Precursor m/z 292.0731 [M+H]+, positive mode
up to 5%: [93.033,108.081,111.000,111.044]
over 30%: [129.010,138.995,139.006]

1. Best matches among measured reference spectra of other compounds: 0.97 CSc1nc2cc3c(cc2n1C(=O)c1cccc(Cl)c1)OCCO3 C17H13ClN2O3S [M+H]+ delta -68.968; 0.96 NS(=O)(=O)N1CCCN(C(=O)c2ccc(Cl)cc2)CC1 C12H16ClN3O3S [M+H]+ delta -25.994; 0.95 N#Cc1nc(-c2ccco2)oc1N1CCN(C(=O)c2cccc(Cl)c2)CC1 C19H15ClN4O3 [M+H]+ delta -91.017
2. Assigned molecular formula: C15H14ClNO3
3. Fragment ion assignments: 138.995 C7H4ClO+; 111.000 C6H4Cl+; 108.081 C7H10N+
4. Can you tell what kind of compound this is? Carbonyl compounds
5. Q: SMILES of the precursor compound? Cc1cc(CC(=O)O)n(C)c1C(=O)c1ccc(Cl)cc1
6. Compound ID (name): zomepirac
7. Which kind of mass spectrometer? Orbitrap ID-X
8. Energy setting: NCE 60
